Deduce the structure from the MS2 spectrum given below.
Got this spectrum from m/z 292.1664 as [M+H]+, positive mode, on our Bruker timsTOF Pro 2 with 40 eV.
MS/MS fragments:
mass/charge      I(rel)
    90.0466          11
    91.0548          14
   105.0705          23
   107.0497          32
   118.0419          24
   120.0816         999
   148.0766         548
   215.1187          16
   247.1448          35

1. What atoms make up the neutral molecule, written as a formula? C15H21N3O3
2. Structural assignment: CNC(=O)c1ccc(CN2CC(OC)CC2C(N)=O)cc1
